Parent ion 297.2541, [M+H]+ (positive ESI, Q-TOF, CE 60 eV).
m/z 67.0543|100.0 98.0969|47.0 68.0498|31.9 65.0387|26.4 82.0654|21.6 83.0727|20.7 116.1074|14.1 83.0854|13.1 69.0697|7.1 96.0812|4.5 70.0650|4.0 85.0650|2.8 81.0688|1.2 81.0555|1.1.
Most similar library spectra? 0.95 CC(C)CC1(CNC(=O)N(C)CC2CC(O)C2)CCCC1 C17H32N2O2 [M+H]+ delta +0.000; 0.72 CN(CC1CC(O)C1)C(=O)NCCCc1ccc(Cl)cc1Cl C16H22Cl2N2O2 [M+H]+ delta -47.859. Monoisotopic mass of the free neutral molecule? 296.2464. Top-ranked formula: C17H32N2O2. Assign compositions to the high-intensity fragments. 98.0969 C6H12N+, 68.0498 C4H6N+, 67.0543 C5H7+. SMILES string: CC(CCC1CCCCC1)NC(=O)N(C)CC1CC(O)C1.
